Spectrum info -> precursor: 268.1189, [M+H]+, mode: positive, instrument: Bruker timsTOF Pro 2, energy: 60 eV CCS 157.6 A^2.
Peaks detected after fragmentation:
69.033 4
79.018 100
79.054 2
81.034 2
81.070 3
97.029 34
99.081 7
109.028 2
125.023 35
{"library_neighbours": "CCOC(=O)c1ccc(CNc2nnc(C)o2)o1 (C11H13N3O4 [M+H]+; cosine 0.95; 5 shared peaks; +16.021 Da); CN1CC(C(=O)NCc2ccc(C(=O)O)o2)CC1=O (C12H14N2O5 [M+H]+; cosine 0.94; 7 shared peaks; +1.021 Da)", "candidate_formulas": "C6H15ClFN9 (-2.5 ppm), C13H17NO5 (+3.6 ppm), C11H22FNOS2 (-4.0 ppm), C11H19F2NO2S (+4.4 ppm), C10H21NO5S (-9.1 ppm); 15 CHNOPSFCl formulas within 10 ppm", "formula": "C13H17NO5", "precursor_ion": "C13H18NO5+", "fragments": "125.023 C6H5O3+; 99.081 C6H11O+; 97.029 C5H5O2+; 79.018 C5H3O+; 69.033 C4H5O+", "rdbe": "6", "name": "5-{[(3-methyloxan-3-yl)formamido]methyl}furan-2-carboxylic acid", "smiles": "CC1(C(=O)NCc2ccc(C(=O)O)o2)CCCOC1"}
